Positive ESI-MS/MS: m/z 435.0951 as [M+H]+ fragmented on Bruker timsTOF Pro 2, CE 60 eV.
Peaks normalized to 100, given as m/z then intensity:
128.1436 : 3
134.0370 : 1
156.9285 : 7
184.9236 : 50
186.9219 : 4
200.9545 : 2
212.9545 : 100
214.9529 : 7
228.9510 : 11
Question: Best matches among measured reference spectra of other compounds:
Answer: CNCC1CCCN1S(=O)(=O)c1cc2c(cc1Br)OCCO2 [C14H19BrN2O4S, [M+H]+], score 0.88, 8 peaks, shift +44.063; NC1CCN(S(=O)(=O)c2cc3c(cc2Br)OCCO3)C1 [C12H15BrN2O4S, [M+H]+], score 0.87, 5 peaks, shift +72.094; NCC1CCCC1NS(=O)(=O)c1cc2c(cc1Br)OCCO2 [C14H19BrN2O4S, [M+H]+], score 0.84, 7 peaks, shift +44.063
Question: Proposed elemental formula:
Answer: C17H27BrN2O4S
Question: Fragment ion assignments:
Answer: 212.9545 C8H6BrO2+, 184.9236 C6H2BrO2+, 156.9285 C5H2BrO+, 128.1436 C8H18N+
Question: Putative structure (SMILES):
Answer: c1(Br)cc2c(cc1S(=O)(=O)NCC(C(CC)CC)N(C)C)OCCO2
